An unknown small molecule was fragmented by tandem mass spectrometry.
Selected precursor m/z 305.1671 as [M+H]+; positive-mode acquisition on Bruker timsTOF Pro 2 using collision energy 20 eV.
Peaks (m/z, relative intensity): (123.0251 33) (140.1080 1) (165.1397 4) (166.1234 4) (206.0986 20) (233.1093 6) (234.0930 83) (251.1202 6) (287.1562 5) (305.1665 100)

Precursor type [M+H]+; M(neutral) = 305.1671 - 1.0073 = 304.1598 Da.
Filtering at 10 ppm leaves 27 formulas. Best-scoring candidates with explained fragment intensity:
C8H23F2N6O2P +3.3 ppm, 99%
C17H21FN2O2 +3.7 ppm, 100%
C7H19F3N8O2 +5.0 ppm, 99%
C10H18F2N8O +8.7 ppm, 100%
While C17H21FN2O2 and C10H18F2N8O explain an equal share of the peaks, the assignment goes to C17H21FN2O2 (+3.7 ppm, RDBE 8).
Given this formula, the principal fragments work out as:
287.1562 C17H20FN2O+, loss of water (H2O)
251.1202 C13H16FN2O2+, loss of C4H6
234.0930 C13H13FNO2+, loss of C4H9N
233.1093 C13H14FN2O+, loss of C4H8O
206.0986 C12H13FNO+, loss of C5H9NO
123.0251 C7H4FO+, loss of C10H18N2O
Annotated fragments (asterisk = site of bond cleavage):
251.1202 *NC(=O)C1CCCN(C(=O)c2cccc(F)c2)C1
234.0930 *C(=O)C1CCCN(C(=O)c2cccc(F)c2)C1
206.0986 *C1CCCN(C(=O)c2cccc(F)c2)C1
123.0251 *C(=O)c1cccc(F)c1
Spectrum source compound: O=C(NCC1CC1)C1CCCN(C(=O)c2cccc(F)c2)C1, C17H21FN2O2.
Record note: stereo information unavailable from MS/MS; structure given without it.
